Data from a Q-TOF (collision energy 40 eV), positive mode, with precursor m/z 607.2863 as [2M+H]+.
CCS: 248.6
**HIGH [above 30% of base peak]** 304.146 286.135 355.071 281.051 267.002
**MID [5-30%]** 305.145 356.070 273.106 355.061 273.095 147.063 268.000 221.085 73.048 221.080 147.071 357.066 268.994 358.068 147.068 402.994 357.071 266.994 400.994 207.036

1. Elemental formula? C16H18FN3O2
2. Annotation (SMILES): CNCC1CC(F)CN1C(=O)c1cc2ccccc2c(=O)[nH]1
3. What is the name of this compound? 3-[(2S,4S)-4-fluoro-2-[(methylamino)methyl]pyrrolidine-1-carbonyl]-1,2-dihydroisoquinolin-1-one
